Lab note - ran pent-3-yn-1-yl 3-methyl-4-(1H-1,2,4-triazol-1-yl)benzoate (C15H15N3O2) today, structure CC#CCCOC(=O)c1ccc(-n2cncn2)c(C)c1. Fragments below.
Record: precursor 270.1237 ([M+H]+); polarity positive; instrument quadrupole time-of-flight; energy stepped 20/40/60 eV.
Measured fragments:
| m/z | rel. int. | ion |
|---|---|---|
| 77.039 | 9 | C6H5+ |
| 107.050 | 9 | C7H7O+ |
| 118.059 | 6 |  |
| 131.062 | 5 |  |
| 133.077 | 7 |  |
| 159.071 | 5 |  |
| 204.078 | 100 | C10H10N3O2+ |
| 270.125 | 95 | C15H16N3O2+ |
CCS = 177.3
